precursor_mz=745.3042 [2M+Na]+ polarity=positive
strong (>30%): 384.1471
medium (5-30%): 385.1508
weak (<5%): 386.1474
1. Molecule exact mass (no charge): 361.1572
2. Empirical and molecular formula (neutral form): C17H23N5O2S
3. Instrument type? Bruker timsTOF Pro 2
4. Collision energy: 40 eV
5. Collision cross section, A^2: 271.0
